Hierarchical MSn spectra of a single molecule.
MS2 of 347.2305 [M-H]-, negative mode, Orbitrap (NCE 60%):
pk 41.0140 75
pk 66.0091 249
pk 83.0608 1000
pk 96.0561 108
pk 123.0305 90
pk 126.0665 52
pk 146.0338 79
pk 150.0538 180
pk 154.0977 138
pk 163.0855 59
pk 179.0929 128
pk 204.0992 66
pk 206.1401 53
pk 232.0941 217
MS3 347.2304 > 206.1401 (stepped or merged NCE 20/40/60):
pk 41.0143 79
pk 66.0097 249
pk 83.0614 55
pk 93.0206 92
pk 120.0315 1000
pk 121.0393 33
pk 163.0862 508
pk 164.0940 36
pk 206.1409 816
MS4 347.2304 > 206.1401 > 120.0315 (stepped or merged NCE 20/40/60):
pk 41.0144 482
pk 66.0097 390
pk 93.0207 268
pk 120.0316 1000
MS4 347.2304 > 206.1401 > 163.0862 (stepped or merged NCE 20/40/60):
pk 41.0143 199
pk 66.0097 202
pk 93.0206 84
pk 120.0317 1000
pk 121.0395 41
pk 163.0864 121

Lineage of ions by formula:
C16H27N8O- -(C6H11N3O)-> C10H16N5- -(C3H7)-> C7H9N5-
1. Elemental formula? C16H28N8O
2. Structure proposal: CCN(CC)C(=O)CN(C#N)c1nc(NC(C)C)nc(NC(C)C)n1
3. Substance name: 2-[[4,6-bis(isopropylamino)-1,3,5-triazin-2-yl](cyano)amino]-N,N-diethylacetamide
